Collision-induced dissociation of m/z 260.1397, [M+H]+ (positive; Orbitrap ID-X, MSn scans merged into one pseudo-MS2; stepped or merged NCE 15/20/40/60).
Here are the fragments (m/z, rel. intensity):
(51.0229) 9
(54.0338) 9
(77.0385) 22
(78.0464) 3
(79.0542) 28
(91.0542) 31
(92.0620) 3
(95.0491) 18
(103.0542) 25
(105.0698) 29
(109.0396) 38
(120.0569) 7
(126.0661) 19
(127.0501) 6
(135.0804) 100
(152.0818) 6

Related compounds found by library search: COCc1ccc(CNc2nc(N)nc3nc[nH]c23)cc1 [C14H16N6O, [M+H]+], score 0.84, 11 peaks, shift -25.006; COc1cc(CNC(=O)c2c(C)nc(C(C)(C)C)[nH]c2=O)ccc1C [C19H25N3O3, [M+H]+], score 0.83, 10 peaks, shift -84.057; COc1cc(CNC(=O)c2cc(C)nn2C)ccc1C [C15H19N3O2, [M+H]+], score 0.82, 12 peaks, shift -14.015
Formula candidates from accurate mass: C14H17N3O2 (+1.3 ppm), C11H18FN3O3 (-3.1 ppm), C9H18ClN7 (+4.6 ppm); 7 CHNOPSFCl formulas within 5 ppm
What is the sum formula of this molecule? C14H17N3O2
Composition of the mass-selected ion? C14H18N3O2+
Main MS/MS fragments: 135.0804 C9H11O+; 109.0396 C5H5N2O+; 91.0542 C7H7+
Any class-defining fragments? 91.0542 = benzyl/tropylium, 77.0385 = phenyl
Resolved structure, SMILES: COc1ccc(C(C)NC(=O)c2ccn(C)n2)cc1
